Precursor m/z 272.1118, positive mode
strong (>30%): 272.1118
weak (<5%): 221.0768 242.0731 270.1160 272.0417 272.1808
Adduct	[M+H]+
Formula	C11H12F3N5
Instrument	Orbitrap ID-X
Collision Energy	NCE 20
